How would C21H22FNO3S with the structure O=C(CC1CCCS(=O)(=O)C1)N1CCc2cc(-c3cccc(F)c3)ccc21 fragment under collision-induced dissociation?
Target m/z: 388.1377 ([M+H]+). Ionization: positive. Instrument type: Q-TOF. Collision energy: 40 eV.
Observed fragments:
strong (>30%): 147.0481 175.0431 214.1033 280.1140
medium (5-30%): 81.0708 213.0954
weak (<5%): 79.0551 83.0864 212.0884 252.1194 322.1617
Collision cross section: 196.4
